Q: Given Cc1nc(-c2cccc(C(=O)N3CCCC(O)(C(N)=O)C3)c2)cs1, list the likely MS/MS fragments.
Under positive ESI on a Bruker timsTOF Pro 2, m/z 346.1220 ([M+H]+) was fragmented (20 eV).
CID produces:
质荷比 & 相对强度 \\
126.038 & 22 \\
127.087 & 32 \\
202.033 & 100 \\
301.095 & 4 \\
301.100 & 27 \\
346.120 & 38 \\
CCS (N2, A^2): 183.8
